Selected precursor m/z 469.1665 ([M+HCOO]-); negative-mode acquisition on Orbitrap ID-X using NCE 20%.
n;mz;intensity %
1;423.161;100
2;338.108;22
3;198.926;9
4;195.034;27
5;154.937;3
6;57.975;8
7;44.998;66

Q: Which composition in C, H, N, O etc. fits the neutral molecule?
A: C21H24N6O2S
Q: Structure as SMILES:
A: c12ccccc1c(CCNC(=O)C1CCCN1c1nnc(N3CCCC3=O)s1)c[nH]2
Q: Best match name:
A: N-[2-(1H-indol-3-yl)ethyl]-1-[5-(2-oxopyrrolidin-1-yl)-1,3,4-thiadiazol-2-yl]pyrrolidine-2-carboxamide
